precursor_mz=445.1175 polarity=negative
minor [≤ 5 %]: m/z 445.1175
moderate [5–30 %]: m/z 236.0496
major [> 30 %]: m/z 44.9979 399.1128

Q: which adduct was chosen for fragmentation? [M+HCOO]-. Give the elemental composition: C19H20N4O4S. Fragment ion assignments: 399.1128 C19H19N4O4S-; 236.0496 C10H10N3O2S-. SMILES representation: COc1cccc(CNC(=O)Cn2ncc3c(c2=O)N(C2CC2)C(=O)CS3)c1. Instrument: Orbitrap ID-X. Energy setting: NCE 15%.
